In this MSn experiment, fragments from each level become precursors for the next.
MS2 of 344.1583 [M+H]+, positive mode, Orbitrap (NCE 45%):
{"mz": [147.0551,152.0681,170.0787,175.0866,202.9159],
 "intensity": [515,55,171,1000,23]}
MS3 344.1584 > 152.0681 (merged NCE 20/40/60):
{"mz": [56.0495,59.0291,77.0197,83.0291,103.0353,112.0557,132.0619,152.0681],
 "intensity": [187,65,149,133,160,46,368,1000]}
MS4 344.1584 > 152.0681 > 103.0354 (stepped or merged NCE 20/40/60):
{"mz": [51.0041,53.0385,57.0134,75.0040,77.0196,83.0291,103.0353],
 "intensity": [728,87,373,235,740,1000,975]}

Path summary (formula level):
C16H21F3N3O2+ -(C10H12N2O2)-> C6H9F3N+ -(CH4FN)-> C5H5F2+
1. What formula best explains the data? C16H20F3N3O2
2. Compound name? N-(5-cyclobutylpyridin-2-yl)-4-hydroxy-4-(trifluoromethyl)piperidine-1-carboxamide
3. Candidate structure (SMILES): c1(C2CCC2)ccc(NC(=O)N2CCC(O)(C(F)(F)F)CC2)nc1
